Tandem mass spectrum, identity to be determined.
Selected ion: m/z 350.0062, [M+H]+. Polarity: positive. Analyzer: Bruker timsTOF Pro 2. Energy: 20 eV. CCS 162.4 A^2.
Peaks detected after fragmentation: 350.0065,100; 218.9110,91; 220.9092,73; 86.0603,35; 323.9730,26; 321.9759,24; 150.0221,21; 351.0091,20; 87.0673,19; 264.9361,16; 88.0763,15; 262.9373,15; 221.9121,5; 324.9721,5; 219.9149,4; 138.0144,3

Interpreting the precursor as [M+H]+ gives M = 350.0062 - 1.0073, i.e. 348.9989 Da.
Allowing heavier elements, C12H16BrNO4S fits at +1.7 ppm (RDBE 5).
Taking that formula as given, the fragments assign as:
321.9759 C10H13BrNO4S+, loss of ethylene (C2H4)
262.9373 C8H8BrO3S+, loss of morpholine (C4H9NO)
218.9110 C6H4BrO2S+, loss of C6H13NO2
150.0221 C4H8NO3S+, loss of C8H9BrO
88.0763 C4H10NO+, loss of C8H7BrO3S
87.0673 C4H9NO+, loss of C8H8BrO3S
86.0603 C4H8NO+, loss of C8H9BrO3S
Proposed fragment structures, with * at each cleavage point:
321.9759 *Oc1ccc(Br)cc1S(=O)(=O)N1CCOCC1
262.9373 *S(=O)(=O)c1cc(Br)ccc1OCC
218.9110 *c1ccc(Br)cc1S(*)(=O)=O
150.0221 *S(=O)(=O)N1CCOCC1
Conclusion: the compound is CCOc1ccc(Br)cc1S(=O)(=O)N1CCOCC1, formula C12H16BrNO4S.
